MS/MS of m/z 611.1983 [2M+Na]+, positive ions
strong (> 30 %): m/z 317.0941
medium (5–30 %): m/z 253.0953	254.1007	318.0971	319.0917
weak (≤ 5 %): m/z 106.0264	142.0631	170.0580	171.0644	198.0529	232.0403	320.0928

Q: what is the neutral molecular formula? C14H18N2O3S
Formula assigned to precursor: C28H36N4NaO6S2+
Label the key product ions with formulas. 253.0953 C13H14N2NaO2+
How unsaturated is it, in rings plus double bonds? 7
Propose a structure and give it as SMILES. CS(=O)CC(NC(=O)C(=O)NC1CC1)c1ccccc1
Instrument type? Bruker timsTOF Pro 2
Energy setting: 40 eV
CCS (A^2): 242.8
